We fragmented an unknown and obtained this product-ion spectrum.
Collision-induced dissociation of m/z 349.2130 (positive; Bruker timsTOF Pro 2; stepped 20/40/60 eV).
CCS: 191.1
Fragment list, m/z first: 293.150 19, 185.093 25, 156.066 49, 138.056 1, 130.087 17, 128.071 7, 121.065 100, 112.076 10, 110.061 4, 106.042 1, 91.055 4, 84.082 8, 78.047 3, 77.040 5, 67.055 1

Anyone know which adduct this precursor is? [M+H]+
Give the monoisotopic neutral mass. 348.2049
Proposed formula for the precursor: C19H29N2O4+
Which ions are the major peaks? 293.150 C15H21N2O4+; 185.093 C8H13N2O3+; 156.066 C7H10NO3+; 130.087 C6H12NO2+; 121.065 C8H9O+
Propose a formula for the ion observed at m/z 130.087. C6H12NO2+
Parent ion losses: C4H8 (butene) to 293.150
Are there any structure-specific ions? 121.065 = methoxybenzyl; 91.055 = benzyl/tropylium; 84.082 = tetrahydropyridinium (piperidine type); 77.040 = phenyl
Best-fit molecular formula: C19H28N2O4
Total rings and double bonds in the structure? 7
Substructure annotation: ester; methoxy; urea; benzene ring; piperidine
Structure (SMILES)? CC(C)(C)OC(=O)C1CCN(C(=O)NCc2ccc(OC)cc2)CC1
